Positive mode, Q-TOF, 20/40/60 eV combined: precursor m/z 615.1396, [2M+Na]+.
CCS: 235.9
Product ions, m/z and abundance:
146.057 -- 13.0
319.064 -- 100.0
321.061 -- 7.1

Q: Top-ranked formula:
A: C12H13FN4O2S
Q: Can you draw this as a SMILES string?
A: Cc1ccc(F)c(S(=O)(=O)N2CCCn3ncnc32)c1
